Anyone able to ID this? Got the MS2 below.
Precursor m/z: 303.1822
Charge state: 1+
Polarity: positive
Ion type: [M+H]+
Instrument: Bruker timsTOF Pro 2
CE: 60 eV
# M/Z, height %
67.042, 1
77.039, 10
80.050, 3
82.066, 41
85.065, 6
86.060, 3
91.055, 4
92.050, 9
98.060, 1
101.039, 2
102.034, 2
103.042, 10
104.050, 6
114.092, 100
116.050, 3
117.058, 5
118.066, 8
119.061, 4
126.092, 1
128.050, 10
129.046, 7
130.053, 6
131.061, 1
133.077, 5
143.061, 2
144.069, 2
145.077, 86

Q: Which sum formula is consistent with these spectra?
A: C16H22N4O2
Q: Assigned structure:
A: COCC1(C(N)=O)CCCN1Cc1nc2ccccc2n1C
